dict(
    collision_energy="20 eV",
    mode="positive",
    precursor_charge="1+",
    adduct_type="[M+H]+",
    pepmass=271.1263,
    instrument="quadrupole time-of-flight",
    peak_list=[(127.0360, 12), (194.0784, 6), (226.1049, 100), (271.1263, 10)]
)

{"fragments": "226.1049 C12H14F2NO+; 194.0784 C11H10F2N+; 127.0360 C7H5F2+", "formula": "C13H16F2N2O2", "smiles": "COC1CC(C(N)=O)N(Cc2ccc(F)c(F)c2)C1", "name": "(2S,4S)-1-[(3,4-difluorophenyl)methyl]-4-methoxypyrrolidine-2-carboxamide"}
